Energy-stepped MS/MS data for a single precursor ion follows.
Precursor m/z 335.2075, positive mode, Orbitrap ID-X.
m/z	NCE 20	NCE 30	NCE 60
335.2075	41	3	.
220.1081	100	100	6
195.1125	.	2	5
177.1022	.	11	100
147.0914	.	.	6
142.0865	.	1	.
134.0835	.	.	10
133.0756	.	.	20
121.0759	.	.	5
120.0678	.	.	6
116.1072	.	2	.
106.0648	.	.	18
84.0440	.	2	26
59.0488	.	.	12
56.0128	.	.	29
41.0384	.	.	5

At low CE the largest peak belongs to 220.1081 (C11H14N3O2+); by high CE, 177.1022 (C10H13N2O+) is largest.
Which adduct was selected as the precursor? [M+H]+
Formula: C17H26N4O3
Putative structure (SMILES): CC1CN(C(=O)NCc2cccc(N3CCOCC3)n2)C(C)CO1
